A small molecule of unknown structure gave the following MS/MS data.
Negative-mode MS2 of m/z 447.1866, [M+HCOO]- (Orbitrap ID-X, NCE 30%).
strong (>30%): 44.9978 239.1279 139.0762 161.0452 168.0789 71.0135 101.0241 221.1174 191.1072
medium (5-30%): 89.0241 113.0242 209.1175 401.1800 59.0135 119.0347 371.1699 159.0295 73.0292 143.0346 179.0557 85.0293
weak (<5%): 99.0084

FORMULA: C19H30O9
SMILES: CC(C=CC1(O)C2(C)COC1(C)CC(=O)C2)OC1OC(CO)C(O)C(O)C1O
NAME: Spionoside B
